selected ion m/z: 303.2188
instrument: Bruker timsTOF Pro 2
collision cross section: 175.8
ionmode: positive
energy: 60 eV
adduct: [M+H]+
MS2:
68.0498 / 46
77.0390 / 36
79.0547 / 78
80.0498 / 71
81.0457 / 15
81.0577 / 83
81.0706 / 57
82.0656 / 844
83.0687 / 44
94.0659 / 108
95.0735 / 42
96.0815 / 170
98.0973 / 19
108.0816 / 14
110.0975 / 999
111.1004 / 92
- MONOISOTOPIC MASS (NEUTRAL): 302.2107
- formula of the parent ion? C17H27N4O+
- Formula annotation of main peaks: 110.0975 C7H12N+, 96.0815 C6H10N+, 94.0659 C6H8N+, 82.0656 C5H8N+, 81.0706 C6H9+, 81.0577 C5H7N+, 80.0498 C5H6N+, 79.0547 C6H7+
- Composition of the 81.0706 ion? C6H9+
- Assign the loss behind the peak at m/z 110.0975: C10H15N3O
- Proposed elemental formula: C17H26N4O
- What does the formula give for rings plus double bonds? 7
- What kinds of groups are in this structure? tertiary amine, piperidine, pyrazole
- Inferred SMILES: C(C1CCCCN1Cc1ncc(C(C)(C)C)o1)n1cccn1
